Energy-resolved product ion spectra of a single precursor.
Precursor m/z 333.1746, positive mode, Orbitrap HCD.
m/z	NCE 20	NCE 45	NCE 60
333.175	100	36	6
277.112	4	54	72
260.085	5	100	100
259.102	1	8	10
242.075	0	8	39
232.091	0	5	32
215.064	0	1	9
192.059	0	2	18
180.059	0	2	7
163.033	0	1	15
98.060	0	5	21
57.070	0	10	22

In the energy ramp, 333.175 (C17H25N4OS+) starts as the base peak and 260.085 (C13H14N3OS+) ends as it.
Anyone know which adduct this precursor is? [M+H]+
Write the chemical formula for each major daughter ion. 277.112 C13H17N4OS+, 260.085 C13H14N3OS+, 242.075 C13H12N3S+, 232.091 C12H14N3S+, 192.059 C9H10N3S+, 163.033 C8H7N2S+, 98.060 C5H8NO+, 57.070 C4H9+
Give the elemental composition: C17H24N4OS
Top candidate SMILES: CCc1cc2c(N3CCC(C(=O)NC(C)(C)C)C3)ncnc2s1
